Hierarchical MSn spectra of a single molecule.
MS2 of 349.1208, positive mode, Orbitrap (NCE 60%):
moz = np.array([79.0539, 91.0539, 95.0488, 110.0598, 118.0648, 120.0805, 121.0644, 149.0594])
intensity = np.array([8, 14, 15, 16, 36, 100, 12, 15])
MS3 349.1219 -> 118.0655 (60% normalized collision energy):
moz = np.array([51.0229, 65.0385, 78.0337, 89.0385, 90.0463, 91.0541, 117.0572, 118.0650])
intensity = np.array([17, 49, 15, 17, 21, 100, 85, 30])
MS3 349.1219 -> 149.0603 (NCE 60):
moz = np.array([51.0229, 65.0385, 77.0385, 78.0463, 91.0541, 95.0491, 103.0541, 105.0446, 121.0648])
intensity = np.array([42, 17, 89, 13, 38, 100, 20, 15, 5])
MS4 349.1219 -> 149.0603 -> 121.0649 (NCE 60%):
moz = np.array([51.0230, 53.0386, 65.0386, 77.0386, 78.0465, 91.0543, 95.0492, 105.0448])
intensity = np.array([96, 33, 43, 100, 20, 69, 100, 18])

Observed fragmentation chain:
C17H21N2O4S+ -(C9H13NO4S)-> C8H8N+
C17H21N2O4S+ -(C8H12N2O2S)-> C9H9O2+ -(CO)-> C8H9O+
Adduct: [M+H]+
Formula: C17H20N2O4S
Smiles: c1ccnc(CNS(=O)(=O)c2cc(C(=O)O)cc(C)c2C)c1CC
